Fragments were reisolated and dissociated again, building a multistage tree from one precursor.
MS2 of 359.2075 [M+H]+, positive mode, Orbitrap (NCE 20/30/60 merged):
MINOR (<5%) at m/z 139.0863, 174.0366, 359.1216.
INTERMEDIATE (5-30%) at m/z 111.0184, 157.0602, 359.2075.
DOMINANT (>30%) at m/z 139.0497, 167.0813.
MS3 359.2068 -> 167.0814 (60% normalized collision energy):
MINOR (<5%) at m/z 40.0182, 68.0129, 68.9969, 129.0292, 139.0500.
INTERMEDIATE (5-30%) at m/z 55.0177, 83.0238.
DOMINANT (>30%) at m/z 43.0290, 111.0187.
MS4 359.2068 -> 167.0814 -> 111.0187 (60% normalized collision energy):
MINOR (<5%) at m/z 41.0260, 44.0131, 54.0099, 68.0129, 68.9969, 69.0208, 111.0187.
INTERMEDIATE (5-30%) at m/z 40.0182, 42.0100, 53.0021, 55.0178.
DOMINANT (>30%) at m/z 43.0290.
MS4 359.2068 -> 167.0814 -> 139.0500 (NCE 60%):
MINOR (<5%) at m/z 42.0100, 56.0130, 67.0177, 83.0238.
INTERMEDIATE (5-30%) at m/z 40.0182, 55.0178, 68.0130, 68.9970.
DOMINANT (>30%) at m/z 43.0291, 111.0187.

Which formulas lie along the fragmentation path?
C19H27N4O3+ -(C11H16N2O)-> C8H11N2O2+ -(C4H8)-> C4H3N2O2+
C19H27N4O3+ -(C11H16N2O)-> C8H11N2O2+ -(C2H4)-> C6H7N2O2+
Formula: C19H26N4O3
Smiles: CCOc1nn(CC)cc1C(=O)N1CCN(c2ccccc2OC)CC1
